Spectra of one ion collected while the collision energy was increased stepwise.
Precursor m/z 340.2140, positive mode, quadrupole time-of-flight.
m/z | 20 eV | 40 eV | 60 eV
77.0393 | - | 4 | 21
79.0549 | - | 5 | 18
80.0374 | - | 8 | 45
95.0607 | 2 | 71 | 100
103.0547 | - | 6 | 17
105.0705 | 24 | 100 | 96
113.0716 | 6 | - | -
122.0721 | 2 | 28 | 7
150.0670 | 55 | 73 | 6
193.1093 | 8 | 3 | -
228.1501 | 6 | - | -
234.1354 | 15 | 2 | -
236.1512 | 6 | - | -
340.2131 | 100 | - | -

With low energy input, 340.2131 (C19H26N5O+) is the prominent product ion; with high energy input, 95.0607 (C5H7N2+) is.
- Which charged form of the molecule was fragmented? [M+H]+
- Major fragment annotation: 234.1354 C11H16N5O+, 150.0670 C7H8N3O+, 122.0721 C6H8N3+, 105.0705 C8H9+, 103.0547 C8H7+, 95.0607 C5H7N2+, 80.0374 C4H4N2+, 79.0549 C6H7+
- Composition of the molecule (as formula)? C19H25N5O
- Molecular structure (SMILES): Cc1ccccc1CN1CCN(C(=O)c2cnc(N(C)C)cn2)CC1
